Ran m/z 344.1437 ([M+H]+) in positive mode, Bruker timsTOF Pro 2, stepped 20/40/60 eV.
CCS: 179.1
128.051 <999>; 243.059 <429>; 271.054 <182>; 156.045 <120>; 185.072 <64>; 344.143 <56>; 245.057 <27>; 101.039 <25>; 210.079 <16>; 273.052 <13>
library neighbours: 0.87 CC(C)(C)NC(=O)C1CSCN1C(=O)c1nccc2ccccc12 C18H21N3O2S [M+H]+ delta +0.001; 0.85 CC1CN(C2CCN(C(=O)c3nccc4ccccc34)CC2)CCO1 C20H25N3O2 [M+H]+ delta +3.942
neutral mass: 343.1354
candidate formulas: C13H24F3N3S2 (+0.1 ppm), C18H21N3O2S (+2.8 ppm), C13H22ClN7S (+5.3 ppm), C12H21ClF3N5O (-6.6 ppm), C13H21F4N3OS (+6.6 ppm); 61 CHNOPSFCl formulas within 10 ppm
formula: C18H21N3O2S
smiles: CC(C)N(C)C(=O)C1CSCN1C(=O)c1ccc2ccccc2n1
name: N-methyl-N-(propan-2-yl)-3-(quinoline-2-carbonyl)-1,3-thiazolidine-4-carboxamide
